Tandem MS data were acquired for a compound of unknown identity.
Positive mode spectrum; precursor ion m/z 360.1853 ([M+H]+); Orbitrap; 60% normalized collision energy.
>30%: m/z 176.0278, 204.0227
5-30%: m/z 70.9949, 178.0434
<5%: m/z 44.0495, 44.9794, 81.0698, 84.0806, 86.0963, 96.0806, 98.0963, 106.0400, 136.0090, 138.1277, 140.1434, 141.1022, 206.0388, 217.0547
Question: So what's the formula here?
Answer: C18H25N5OS
Question: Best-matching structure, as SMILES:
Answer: Cc1nc(-c2ncccn2)sc1C(=O)NCC1CCCN(C(C)C)C1
